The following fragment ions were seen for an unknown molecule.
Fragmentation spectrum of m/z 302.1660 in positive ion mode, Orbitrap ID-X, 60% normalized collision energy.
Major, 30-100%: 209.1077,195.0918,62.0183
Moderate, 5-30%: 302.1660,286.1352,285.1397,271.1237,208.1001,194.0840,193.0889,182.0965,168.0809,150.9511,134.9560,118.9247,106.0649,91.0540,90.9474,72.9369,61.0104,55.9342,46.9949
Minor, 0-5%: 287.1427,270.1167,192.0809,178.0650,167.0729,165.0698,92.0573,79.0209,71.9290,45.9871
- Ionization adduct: [M+H]+
- Candidate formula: C20H19N3
- Give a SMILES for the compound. CC1=CC(=C(c2ccc(N)cc2)c2ccc(N)cc2)C=CC1=N
